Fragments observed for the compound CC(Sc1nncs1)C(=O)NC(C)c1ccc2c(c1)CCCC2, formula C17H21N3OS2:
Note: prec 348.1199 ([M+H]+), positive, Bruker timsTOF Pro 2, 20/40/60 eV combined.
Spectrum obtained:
| m/z | rel. int. | ion |
|---|---|---|
| 91.055 | 48 | C7H7+ |
| 115.054 | 42 | C9H7+ |
| 117.070 | 382 | C9H9+ |
| 130.078 | 28 | C10H10+ |
| 131.086 | 124 | C10H11+ |
| 159.117 | 999 | C12H15+ |
| 172.984 | 52 | C5H5N2OS2+ |
| 190.011 | 44 | C5H8N3OS2+ |
Collision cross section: 188.2
